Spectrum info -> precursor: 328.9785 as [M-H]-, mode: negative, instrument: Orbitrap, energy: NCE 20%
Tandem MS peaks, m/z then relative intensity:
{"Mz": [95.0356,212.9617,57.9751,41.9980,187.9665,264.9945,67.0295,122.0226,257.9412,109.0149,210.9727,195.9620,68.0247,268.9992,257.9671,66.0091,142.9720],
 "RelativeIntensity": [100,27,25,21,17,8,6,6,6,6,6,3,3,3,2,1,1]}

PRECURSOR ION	C10H7Cl2N6OS-
FRAGMENTS	57.9751 CNS-, 41.9980 CNO-
DIAGNOSTIC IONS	41.9980 = cyanate
FORMULA	C10H8Cl2N6OS
GROUPS	amide, benzene ring, aryl chloride
SMILES	Cn1nnc(NC(=S)NC(=O)c2cc(Cl)ccc2Cl)n1
